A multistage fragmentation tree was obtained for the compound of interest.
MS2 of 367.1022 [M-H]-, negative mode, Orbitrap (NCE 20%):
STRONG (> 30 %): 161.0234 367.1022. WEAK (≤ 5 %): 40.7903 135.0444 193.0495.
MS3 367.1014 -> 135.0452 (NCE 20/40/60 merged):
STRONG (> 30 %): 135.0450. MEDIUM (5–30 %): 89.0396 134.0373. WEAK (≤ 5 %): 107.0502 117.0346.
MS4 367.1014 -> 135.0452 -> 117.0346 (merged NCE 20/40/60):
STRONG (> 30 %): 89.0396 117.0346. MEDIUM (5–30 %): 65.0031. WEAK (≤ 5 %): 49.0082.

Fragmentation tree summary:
C17H19O9- -(C9H12O7)-> C8H7O2- -(H2O)-> C8H5O-
formula: C17H20O9
class: Organooxygen compounds / Alcohols and polyols
np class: Shikimates and Phenylpropanoids > Phenylpropanoids (C6-C3)
smiles: COC(=O)C1(O)CC(O)C(O)C(OC(=O)C=Cc2ccc(O)c(O)c2)C1
